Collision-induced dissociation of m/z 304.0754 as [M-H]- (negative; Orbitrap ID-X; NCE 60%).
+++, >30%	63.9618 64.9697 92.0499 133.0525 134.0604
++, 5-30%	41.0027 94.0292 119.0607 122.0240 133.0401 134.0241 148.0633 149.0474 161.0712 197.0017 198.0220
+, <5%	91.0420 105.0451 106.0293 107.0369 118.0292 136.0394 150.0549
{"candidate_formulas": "C8H16N7O2PS (+1.0 ppm), C14H15N3O3S (-2.4 ppm), C15H16NO4P (+3.2 ppm), C22H11NO (-4.5 ppm), C14H12FN3O4 (+4.9 ppm); 26 CHNOPSFCl formulas within 5 ppm", "formula": "C14H15N3O3S", "fragments": "134.0604 C8H8NO-; 133.0525 C8H7NO-; 92.0499 C6H6N-; 64.9697 HO2S-; 63.9618 O2S-", "smiles": "CC(=O)Nc1ccc(S(=O)(=O)NCc2cccnc2)cc1", "name": "N-(4-{[(3-pyridinylmethyl)amino]sulfonyl}phenyl)acetamide"}
